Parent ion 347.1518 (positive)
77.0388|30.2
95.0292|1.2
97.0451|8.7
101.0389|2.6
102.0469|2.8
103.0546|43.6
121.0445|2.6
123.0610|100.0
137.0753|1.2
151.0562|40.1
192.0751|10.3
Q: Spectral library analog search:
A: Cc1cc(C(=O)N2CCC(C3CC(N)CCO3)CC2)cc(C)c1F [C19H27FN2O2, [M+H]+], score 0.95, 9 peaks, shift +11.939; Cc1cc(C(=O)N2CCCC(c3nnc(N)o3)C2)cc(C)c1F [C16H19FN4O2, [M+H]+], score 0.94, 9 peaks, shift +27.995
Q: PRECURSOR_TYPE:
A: [M+H]+
Q: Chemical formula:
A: C17H19FN4O3
Q: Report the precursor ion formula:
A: C17H20FN4O3+
Q: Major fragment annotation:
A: 192.0751 C9H10N3O2+, 151.0562 C9H8FO+, 123.0610 C8H8F+, 103.0546 C8H7+, 77.0388 C6H5+
Q: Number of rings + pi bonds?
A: 10
Q: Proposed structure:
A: Cc1cc(C(=O)N2CCC(n3cc(C(=O)O)nn3)CC2)cc(C)c1F
Q: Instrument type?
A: Bruker timsTOF Pro 2
Q: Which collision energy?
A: 60 eV
Q: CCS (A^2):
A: 182.5
